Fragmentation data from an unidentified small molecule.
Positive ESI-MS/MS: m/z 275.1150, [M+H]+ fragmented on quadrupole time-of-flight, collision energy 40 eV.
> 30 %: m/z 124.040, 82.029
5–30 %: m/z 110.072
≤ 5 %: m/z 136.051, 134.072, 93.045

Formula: C13H14N4O3
Smiles: CC(=O)Nc1cccnc1NC(=O)c1c(C)noc1C
